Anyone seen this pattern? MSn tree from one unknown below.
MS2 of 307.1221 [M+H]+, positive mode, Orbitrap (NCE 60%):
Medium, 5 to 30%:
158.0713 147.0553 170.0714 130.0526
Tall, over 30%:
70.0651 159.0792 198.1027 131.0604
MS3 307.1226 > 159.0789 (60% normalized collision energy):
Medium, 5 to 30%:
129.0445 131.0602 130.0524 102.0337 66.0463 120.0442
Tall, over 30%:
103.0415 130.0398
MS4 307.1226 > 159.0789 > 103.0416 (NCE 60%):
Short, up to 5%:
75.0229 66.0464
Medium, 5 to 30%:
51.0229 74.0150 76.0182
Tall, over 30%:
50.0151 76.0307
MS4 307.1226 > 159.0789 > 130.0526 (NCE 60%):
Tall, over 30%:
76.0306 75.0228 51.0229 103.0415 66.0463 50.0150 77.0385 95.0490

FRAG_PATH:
C14H19N4O2S+ -(C5H10NO2S)-> C9H9N3+ -(C2H4N2)-> C7H5N+
C14H19N4O2S+ -(C5H10NO2S)-> C9H9N3+ -(CH3N)-> C8H6N2+
{"formula": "C14H18N4O2S", "smiles": "CN(C1CCN(c2cnc3ccccc3n2)C1)S(C)(=O)=O"}
